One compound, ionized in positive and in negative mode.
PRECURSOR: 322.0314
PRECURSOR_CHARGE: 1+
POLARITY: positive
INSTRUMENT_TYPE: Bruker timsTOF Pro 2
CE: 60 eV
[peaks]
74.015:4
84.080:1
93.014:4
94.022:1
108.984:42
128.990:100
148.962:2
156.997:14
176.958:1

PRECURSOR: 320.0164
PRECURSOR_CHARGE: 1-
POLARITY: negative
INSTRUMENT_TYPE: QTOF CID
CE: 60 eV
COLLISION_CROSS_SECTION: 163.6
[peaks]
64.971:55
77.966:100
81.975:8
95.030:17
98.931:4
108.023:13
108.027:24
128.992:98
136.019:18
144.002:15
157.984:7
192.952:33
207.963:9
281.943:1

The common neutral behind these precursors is 321.0241 from 322.0314 as [M+H]+, 321.0237 from 320.0164 as [M-H]-.
{"formula": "C12H13ClFNO4S", "fragments": "from the [M+H]+ precursor, 128.990 C6H3ClF+; 108.984 C6H2Cl+; 93.014 C6H2F+; 74.015 C6H2+", "smiles": "CC1(C(=O)O)CCN(S(=O)(=O)c2cc(F)ccc2Cl)C1"}
